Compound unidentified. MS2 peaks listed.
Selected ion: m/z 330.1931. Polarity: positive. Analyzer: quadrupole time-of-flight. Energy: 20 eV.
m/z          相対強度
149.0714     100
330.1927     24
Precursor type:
[M+H]+
From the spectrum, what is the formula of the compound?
C17H23N5O2
Name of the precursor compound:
N,N-dimethyl-3-{4-[(3-methyl-1,2-oxazol-5-yl)methyl]piperazine-1-carbonyl}pyridin-2-amine
Tentative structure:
Cc1cc(CN2CCN(C(=O)c3cccnc3N(C)C)CC2)on1
